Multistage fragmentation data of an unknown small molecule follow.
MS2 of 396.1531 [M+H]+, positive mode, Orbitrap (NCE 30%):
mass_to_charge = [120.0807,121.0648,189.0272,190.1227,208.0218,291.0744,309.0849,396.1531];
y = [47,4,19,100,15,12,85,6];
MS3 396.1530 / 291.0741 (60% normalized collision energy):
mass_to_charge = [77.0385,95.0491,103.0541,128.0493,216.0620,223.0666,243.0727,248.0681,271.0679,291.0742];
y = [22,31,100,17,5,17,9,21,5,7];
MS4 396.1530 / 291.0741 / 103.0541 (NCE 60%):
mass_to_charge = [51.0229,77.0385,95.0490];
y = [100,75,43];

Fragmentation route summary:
C19H21F3N3O3+, minus C4H11NO2 gives C15H10F3N2O+, minus C7H3F3N2O gives C8H7+
Elemental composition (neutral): C19H20F3N3O3
Structure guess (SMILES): O=C(NC(CN1CCOCC1)c1ccccc1)c1cc(C(F)(F)F)c[nH]c1=O
